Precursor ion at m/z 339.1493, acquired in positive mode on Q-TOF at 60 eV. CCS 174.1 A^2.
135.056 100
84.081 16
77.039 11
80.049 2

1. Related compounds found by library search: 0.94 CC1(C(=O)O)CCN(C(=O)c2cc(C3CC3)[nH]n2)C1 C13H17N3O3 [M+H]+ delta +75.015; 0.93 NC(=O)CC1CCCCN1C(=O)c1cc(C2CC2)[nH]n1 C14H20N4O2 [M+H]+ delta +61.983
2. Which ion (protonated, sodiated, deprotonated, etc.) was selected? [M+H]+
3. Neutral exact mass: 338.1413
4. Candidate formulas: C23H18N2O (+0.3 ppm), C15H22N4O3S (+2.3 ppm), C17H20F2N2O3 (-6.4 ppm); 53 CHNOPSFCl formulas within 10 ppm
5. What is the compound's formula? C15H22N4O3S
6. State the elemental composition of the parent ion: C15H23N4O3S+
7. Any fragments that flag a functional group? 84.081 = tetrahydropyridinium (piperidine type)
8. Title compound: 2-(1-{1H,4H,5H,6H-cyclopenta[c]pyrazole-3-carbonyl}piperidin-3-yl)-1lambda6,2-thiazolidine-1,1-dione
9. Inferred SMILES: O=C(c1n[nH]c2c1CCC2)N1CCCC(N2CCCS2(=O)=O)C1
